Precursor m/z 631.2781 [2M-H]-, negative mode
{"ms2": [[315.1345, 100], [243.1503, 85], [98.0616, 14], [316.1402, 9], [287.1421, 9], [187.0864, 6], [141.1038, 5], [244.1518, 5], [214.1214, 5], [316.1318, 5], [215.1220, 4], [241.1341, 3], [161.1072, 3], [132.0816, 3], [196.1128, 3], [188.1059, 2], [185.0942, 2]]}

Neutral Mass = 316.1423
Formula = C17H20N2O4
Fragments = 315.1345 C17H19N2O4-, 243.1503 C15H19N2O-, 98.0616 C5H8NO-
Rdbe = 9
Smiles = O=C(O)C(=O)N1CCN(C(=O)C2(c3ccccc3)CCC2)CC1
Name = 2-oxo-2-[4-(1-phenylcyclobutanecarbonyl)piperazin-1-yl]acetic acid
Instrument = Bruker timsTOF Pro 2
Collision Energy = stepped 20/40/60 eV
